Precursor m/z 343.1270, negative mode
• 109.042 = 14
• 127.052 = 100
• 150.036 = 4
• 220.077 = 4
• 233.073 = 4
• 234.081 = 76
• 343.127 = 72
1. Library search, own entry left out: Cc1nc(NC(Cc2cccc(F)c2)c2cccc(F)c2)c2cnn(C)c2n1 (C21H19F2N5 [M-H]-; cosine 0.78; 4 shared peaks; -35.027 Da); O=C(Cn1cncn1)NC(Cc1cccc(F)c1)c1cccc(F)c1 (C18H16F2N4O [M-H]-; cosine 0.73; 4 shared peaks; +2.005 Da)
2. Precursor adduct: [M-H]-
3. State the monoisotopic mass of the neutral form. 344.1336
4. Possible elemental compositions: C10H21FN4O8 (-0.2 ppm), C19H18F2N2O2 (+1.9 ppm), C12H25ClN2O7 (-2.2 ppm), C14H18F6N2O (+5.6 ppm), C10H24N4O7S (-6.7 ppm); 72 CHNOPSFCl formulas within 10 ppm
5. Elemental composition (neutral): C19H18F2N2O2
6. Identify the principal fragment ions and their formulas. 234.081 C12H11FN2O2-, 233.073 C12H10FN2O2-, 127.052 C5H7N2O2-
7. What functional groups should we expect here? amide; lactam; benzene ring; aryl fluoride
8. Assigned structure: O=C1CCC(C(=O)NC(Cc2cccc(F)c2)c2cccc(F)c2)N1
9. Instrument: Bruker timsTOF Pro 2
10. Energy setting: 20 eV
11. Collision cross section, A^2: 181.3
